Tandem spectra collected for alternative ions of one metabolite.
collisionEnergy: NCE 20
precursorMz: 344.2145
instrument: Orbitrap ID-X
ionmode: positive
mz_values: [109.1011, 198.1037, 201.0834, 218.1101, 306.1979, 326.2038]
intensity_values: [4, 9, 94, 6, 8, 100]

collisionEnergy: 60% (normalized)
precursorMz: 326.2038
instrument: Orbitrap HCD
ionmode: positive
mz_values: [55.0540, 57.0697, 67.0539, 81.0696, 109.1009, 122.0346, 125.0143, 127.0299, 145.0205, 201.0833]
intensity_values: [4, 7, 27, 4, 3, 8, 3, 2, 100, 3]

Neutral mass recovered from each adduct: 343.2072 from 344.2145 as [M+H]+; 343.2071 from 326.2038 as [M+H-H2O]+.
Formula	C17H27F2N3O2
Fragments	from the [M+H-H2O]+ precursor, 145.0205 C5H3F2N2O+; 81.0696 C6H9+; 67.0539 C5H7+; 57.0697 C4H9+; 55.0540 C4H7+
Smiles	CC(C)Cn1ncc(C(=O)NCC2(O)CCCCCC2)c1C(F)F
